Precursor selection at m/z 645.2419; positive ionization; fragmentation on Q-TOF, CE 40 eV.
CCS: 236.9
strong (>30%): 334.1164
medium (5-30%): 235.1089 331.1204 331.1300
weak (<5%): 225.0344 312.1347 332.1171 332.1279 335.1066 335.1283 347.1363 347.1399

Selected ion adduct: [2M+Na]+
MolecularFormula: C17H17N3O3
Which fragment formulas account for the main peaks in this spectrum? 334.1164 C17H17N3NaO3+
Q: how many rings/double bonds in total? 11
Proper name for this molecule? 3-{2-[2-(3-methyl-1,2-oxazol-5-yl)pyrrolidin-1-yl]-2-oxoethoxy}benzonitrile
Proposed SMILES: Cc1cc(C2CCCN2C(=O)COc2cccc(C#N)c2)on1
